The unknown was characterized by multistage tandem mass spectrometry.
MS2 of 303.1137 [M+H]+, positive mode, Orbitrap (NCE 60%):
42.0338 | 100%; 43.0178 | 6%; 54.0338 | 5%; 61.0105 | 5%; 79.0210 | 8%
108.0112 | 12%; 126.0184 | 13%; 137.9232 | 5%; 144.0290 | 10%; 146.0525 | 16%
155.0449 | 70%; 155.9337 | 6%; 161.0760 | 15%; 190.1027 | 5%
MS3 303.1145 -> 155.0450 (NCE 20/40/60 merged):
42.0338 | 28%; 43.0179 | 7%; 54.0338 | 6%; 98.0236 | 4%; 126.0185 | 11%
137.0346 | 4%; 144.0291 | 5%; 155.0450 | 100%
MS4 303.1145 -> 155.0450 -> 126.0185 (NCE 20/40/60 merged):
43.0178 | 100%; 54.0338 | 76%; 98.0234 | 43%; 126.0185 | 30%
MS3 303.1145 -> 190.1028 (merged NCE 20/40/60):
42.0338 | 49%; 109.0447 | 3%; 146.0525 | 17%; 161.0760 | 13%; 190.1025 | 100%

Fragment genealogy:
C16H16FN2O3+ -(C10H9F)-> C6H7N2O3+ -(CH3N)-> C5H4NO3+
C16H16FN2O3+ -(C4H3NO3)-> C12H13FN+
- Elemental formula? C16H15FN2O3
- Canonical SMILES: O=C(O)c1coc(CN2CC=C(c3ccc(F)cc3)CC2)n1
